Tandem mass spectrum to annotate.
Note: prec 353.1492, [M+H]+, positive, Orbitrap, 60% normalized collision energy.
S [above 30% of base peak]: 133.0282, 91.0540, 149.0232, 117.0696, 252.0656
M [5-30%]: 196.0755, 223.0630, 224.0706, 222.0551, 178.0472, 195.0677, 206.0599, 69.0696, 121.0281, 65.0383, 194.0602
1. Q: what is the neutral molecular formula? C20H20N2O4
2. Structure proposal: C1CCCCN1C(=O)c1cccc(NC(=O)c2cccc(C(=O)O)c2)c1
